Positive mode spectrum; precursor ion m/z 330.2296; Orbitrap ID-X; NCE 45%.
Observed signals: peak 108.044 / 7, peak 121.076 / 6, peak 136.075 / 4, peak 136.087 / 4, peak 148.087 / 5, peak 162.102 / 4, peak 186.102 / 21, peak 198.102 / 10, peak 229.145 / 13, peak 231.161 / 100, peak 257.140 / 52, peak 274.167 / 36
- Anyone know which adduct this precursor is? [M+H]+
- Candidate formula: C18H27N5O
- Rings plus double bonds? 8
- Annotated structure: n1nc(C2CC2)ccc1N1CC2CN(C(=O)NC(C)(C)C)CC2C1
